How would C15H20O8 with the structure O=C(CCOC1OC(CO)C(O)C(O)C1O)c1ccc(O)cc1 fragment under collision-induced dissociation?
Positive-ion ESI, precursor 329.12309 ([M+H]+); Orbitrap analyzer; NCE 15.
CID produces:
	167.07040;100
	149.05983;5
	95.04896;2
	121.02853;2
	73.02818;2
